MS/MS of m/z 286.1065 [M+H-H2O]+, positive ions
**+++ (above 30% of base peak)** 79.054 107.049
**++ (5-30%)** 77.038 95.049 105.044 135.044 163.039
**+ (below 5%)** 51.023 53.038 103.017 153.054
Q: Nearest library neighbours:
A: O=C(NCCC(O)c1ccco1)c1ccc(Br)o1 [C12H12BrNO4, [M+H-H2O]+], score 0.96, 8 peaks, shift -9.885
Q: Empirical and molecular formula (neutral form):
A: C16H17NO5
Q: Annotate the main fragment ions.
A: 107.049 C7H7O+; 95.049 C6H7O+; 79.054 C6H7+
Q: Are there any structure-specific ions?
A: 77.038 = phenyl
Q: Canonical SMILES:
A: COC(=O)c1ccc(C(=O)NCCC(O)c2ccco2)cc1
Q: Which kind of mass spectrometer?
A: Orbitrap ID-X
Q: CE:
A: NCE 60
